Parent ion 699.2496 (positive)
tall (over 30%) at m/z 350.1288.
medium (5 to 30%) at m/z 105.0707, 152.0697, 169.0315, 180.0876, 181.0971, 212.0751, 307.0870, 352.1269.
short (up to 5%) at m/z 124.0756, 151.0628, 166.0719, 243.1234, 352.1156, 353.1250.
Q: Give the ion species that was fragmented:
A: [2M+H]+
Q: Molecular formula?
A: C15H19N5O3S
Q: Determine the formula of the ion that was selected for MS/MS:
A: C30H39N10O6S2+
Q: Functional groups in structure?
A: lactam; sulfonamide; benzene ring
Q: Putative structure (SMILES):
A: CCc1ccccc1S(=O)(=O)N(C)Cc1nnc2n1CCNC2=O
Q: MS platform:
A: Bruker timsTOF Pro 2
Q: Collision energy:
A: 60 eV
Q: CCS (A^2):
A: 260.5
